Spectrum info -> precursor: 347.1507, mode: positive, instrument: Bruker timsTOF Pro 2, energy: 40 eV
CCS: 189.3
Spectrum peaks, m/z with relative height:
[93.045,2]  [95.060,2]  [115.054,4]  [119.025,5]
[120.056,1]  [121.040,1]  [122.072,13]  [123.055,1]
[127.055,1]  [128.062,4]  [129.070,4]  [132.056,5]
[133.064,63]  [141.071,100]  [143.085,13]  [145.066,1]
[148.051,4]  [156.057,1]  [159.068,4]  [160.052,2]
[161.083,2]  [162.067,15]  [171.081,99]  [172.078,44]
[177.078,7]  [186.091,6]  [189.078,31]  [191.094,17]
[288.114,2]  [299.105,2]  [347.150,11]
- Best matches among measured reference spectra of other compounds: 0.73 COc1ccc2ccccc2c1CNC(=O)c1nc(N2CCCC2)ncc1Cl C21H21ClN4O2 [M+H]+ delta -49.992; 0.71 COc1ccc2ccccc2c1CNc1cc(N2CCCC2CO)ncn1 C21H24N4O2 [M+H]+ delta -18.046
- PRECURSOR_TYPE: [M+H]+
- Molecular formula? C20H18N4O2
- Looking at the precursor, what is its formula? C20H19N4O2+
- Annotated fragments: 172.078 C11H10NO+; 171.081 C12H11O+; 141.071 C11H9+
- SMILES: COc1ccc2ccccc2c1CNC(=O)c1ccc2nnc(C)n2c1
